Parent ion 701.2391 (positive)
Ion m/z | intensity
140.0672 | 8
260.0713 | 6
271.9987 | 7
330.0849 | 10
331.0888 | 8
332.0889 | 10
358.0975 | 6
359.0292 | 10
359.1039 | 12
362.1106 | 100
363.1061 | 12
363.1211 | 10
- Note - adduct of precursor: [2M+Na]+
- Neutral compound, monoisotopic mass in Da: 339.1253
- Elemental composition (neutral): C15H21N3O4S
- Give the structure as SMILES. COC(=O)c1c(C)nsc1NC(=O)N1CCCOC2CCCC21
- Which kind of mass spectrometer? Bruker timsTOF Pro 2
- Which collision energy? 40 eV
- CCS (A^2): 254.2
